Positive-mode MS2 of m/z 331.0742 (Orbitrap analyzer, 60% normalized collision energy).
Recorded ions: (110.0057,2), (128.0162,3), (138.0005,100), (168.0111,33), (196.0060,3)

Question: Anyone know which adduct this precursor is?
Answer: [M+H]+
Question: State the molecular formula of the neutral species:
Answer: C16H14N2O4S
Question: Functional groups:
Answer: carboxylic acid; amide; ketone; thioether; benzene ring; pyridine
Question: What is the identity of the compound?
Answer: 2-{[2-(4-acetylanilino)-2-oxoethyl]sulfanyl}nicotinic acid
Question: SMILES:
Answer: CC(=O)c1ccc(NC(=O)CSc2ncccc2C(=O)O)cc1
